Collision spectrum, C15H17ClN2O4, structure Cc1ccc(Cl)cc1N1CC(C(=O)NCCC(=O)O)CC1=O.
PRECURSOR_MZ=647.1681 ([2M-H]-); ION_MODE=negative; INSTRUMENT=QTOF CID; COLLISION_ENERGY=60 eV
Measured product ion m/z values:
251.0590 12 C12H12ClN2O2-
182.0456 22 C8H8NO4-
170.0454 16 C7H8NO4-
140.0267 23 C7H7ClN-
110.0250 60 C5H4NO2-
98.0247 100 C4H4NO2-
70.0302 2 C3H4NO-
CCS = 236.5
